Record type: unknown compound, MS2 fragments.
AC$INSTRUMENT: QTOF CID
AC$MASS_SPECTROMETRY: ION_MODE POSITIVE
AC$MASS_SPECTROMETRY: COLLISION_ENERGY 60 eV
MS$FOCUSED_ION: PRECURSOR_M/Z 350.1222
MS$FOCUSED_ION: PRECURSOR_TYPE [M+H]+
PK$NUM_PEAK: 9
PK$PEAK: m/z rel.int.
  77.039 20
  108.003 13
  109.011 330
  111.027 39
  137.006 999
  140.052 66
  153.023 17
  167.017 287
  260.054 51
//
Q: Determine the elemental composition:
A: C18H20FNO3S
Q: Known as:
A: N-(3-fluoro-4-methoxyphenyl)-N-(propan-2-yl)-4H,6H,7H-thieno[3,2-c]pyran-2-carboxamide
Q: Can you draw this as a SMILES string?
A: COc1ccc(N(C(=O)c2cc3c(s2)CCOC3)C(C)C)cc1F
